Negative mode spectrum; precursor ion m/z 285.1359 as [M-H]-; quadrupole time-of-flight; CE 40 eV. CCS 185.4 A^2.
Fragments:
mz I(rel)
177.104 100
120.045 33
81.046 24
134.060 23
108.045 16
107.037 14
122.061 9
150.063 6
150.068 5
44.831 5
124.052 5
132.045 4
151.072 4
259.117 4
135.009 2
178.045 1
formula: C15H18N4O2
smiles: c1(C(=O)N2CCN(c3cccc(O)c3)CC2)c[nH]c(C)n1
